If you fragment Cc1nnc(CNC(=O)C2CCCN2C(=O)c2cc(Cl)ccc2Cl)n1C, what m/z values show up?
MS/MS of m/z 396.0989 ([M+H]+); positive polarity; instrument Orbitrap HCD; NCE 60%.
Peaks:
172.9554:999 127.0974:36 110.0709:73 98.0709:52
